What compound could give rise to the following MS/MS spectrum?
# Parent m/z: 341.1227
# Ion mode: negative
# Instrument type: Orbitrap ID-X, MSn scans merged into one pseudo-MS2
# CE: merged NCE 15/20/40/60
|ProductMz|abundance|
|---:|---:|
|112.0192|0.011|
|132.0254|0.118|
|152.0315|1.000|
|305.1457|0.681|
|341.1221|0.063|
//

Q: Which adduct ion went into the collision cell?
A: [M+Cl]-
Q: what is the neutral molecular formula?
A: C17H20F2N2O
Q: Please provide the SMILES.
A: c1c(F)cc(F)c2cc(C(=O)NC3CCC(C)(C)CC3)[nH]c12
